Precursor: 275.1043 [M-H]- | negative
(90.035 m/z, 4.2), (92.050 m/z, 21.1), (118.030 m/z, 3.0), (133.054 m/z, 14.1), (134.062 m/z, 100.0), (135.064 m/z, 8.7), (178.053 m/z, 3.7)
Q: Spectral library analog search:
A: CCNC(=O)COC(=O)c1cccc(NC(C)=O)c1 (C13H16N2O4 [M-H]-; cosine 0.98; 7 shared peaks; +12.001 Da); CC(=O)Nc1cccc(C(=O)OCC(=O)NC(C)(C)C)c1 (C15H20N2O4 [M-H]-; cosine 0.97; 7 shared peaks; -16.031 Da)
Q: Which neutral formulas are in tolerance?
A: C14H16N2O4 (+2.1 ppm), C11H17FN2O5 (-2.1 ppm), C13H21ClO4 (-4.6 ppm); 24 CHNOPSFCl formulas within 10 ppm
Q: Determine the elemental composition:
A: C14H16N2O4
Q: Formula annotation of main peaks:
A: 178.053 C9H8NO3-, 134.062 C8H8NO-, 133.054 C8H7NO-, 92.050 C6H6N-, 90.035 C6H4N-
Q: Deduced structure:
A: C=CCNC(=O)COC(=O)c1cccc(NC(C)=O)c1
Q: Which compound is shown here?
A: [(prop-2-en-1-yl)carbamoyl]methyl 3-acetamidobenzoate
Q: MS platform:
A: Bruker timsTOF Pro 2
Q: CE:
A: 40 eV
Q: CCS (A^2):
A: 161.7
